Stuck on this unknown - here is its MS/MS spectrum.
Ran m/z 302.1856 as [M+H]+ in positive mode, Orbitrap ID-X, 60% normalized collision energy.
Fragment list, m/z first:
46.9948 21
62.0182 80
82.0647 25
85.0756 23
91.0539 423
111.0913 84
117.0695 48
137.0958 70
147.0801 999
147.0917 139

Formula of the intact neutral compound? C17H23N3O2. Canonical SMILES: CCCc1ccc(C(=O)N2CC(N3CCNC(=O)C3)C2)cc1. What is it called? 4-[1-(4-Propylbenzoyl)azetidin-3-yl]piperazin-2-one.
